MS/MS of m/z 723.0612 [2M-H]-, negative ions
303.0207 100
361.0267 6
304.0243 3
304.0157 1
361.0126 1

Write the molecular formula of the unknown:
C13H15ClN2O6S
Give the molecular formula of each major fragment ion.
361.0267 C13H14ClN2O6S-
RDBE:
7
Which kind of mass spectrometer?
Bruker timsTOF Pro 2
Collision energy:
40 eV
CCS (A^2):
236.7
